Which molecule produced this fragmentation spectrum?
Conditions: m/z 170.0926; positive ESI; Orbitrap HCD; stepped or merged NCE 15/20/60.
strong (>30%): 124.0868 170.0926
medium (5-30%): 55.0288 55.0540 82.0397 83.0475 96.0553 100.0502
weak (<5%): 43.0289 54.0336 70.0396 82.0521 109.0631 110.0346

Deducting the [M+H]+ adduct from the precursor gives 170.0926 - 1.0073 = 169.0853 Da.
Within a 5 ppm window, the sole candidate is C7H11N3O2 (error +1.2 ppm, RDBE 4).
Consistent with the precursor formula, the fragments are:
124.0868 C6H10N3+, loss of formic acid (or H2O + CO) (CH2O2)
100.0502 C3H6N3O+, loss of C4H6O
96.0553 C4H6N3+, loss of C3H6O2
83.0475 C3H5N3+, loss of C4H7O2
55.0540 C4H7+, loss of C3H5N3O2
Suggested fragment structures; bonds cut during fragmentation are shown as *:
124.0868 *C(c1ncn[nH]1)C(C)C
83.0475 *C(*)c1ncn[nH]1
55.0540 *C(*)C(C)C
Result: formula C7H11N3O2, SMILES OC(=O)C(c1ncn[nH]1)C(C)C
